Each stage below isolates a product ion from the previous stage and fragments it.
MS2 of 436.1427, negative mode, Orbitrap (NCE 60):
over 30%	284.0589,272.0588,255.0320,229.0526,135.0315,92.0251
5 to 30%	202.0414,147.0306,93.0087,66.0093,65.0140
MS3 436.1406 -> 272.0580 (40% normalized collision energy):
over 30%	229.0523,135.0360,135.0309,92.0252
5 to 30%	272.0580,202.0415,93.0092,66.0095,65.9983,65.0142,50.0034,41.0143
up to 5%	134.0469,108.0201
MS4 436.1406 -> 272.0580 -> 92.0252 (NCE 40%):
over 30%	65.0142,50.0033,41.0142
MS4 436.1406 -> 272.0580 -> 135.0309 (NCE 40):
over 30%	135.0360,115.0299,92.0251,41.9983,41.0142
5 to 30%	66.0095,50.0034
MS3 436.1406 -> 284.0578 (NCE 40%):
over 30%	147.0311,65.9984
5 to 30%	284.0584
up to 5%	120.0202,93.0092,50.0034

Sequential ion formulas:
C22H19FN5O4- -(C7H13FO3)-> C15H6N5O- -(C10H3N)-> C5H3N4O-
1. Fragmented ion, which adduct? [M-H]-
2. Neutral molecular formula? C22H20FN5O4
3. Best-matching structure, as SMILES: COc1ccc(CCNc2ncc3c(=O)n(-c4cccc(F)c4)c(=O)[nH]c3n2)cc1OC
